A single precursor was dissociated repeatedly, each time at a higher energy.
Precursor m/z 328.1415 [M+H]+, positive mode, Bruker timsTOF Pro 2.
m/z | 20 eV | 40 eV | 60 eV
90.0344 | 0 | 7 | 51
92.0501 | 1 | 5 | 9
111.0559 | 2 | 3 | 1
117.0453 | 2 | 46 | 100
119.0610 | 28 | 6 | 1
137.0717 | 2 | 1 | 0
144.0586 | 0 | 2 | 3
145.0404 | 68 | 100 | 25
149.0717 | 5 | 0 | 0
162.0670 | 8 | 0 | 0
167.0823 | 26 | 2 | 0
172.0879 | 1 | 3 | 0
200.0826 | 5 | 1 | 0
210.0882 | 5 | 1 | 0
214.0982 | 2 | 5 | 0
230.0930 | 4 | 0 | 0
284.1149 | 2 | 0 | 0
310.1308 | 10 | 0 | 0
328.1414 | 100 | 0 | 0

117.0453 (C7H5N2+) becomes the base peak at high energy, while 328.1414 (C16H18N5O3+) holds that role at low energy.
Which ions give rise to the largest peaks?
310.1308 C16H16N5O2+; 167.0823 C8H11N2O2+; 145.0404 C8H5N2O+; 119.0610 C7H7N2+; 117.0453 C7H5N2+
Identify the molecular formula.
C16H17N5O3
Name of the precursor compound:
N-[(3S,4S)-4-[(1-methyl-1H-pyrazol-4-yl)oxy]oxolan-3-yl]imidazo[1,5-a]pyridine-3-carboxamide
Annotation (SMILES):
n1(C)cc(OC2COCC2NC(=O)c2ncc3ccccn23)cn1
